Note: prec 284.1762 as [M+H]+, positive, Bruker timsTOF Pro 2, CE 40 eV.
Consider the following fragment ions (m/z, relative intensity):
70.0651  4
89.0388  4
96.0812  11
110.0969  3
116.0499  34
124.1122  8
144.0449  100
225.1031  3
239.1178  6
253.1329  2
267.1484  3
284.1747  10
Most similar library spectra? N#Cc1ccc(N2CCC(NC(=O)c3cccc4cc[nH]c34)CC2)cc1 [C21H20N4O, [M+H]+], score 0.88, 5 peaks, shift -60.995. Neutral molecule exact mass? 283.1685. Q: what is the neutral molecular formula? C17H21N3O. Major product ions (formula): 239.1178 C15H15N2O+, 144.0449 C9H6NO+, 124.1122 C8H14N+, 116.0499 C8H6N+, 96.0812 C6H10N+. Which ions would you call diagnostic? 70.0651 = pyrrolinium (proline/pyrrolidine immonium). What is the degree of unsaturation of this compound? 9. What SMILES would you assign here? CN1CCC2CCN(C(=O)c3cccc(CC#N)c3)C2C1. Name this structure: 2-(3-{6-methyl-octahydro-1H-pyrrolo[2,3-c]pyridine-1-carbonyl}phenyl)acetonitrile.
